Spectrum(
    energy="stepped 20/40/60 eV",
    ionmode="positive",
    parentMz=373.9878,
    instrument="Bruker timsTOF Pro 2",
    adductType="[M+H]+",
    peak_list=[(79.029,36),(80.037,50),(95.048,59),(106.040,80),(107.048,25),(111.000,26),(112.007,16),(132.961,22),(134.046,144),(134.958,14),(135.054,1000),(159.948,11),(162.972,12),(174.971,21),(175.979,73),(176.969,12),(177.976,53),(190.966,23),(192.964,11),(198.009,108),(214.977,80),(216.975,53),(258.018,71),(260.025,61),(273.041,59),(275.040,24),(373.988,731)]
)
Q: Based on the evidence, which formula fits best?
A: C12H9Cl2N5O3S
Q: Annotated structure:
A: COc1cc(Cl)c(S(=O)(=O)Nc2nc3ncccn3n2)cc1Cl
